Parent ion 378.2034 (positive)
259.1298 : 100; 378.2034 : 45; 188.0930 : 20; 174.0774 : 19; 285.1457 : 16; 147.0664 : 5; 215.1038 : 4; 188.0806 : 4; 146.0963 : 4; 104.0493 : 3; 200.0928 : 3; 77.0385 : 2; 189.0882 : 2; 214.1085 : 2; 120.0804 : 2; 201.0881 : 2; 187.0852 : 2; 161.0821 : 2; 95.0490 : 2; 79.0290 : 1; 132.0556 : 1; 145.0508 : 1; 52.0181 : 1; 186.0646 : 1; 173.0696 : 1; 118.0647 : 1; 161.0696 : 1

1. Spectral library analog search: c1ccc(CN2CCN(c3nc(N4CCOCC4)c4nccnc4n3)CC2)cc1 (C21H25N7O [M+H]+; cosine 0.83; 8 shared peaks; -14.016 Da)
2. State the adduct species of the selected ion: [M+H]+
3. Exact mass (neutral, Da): 377.1964
4. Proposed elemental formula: C20H23N7O
5. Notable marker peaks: 77.0385 = phenyl
6. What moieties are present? aniline nitrogen; benzene ring; piperazine; morpholine; pyrimidine
7. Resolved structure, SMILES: c1ccc(N2CCN(c3nc(N4CCOCC4)c4nccnc4n3)CC2)cc1
8. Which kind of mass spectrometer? Orbitrap ID-X, MSn scans merged into one pseudo-MS2
9. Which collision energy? merged NCE 20/40/45/60
